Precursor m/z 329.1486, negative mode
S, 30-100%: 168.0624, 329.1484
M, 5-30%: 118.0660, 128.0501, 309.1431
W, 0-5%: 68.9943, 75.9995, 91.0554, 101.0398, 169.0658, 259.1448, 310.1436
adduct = [M-H]-
neutral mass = 330.1555
formula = C16H21F3N2O2
precursor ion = C16H20F3N2O2-
fragments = 309.1431 C16H19F2N2O2-; 168.0624 C9H8F2N-; 128.0501 C9H6N-; 118.0660 C8H8N-; 91.0554 C7H7-
smiles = CC1(C)C(O)CC1NC(=O)NC(Cc1ccccc1)C(F)(F)F
instrument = Bruker timsTOF Pro 2
collision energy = 20/40/60 eV combined
ccs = 174.2
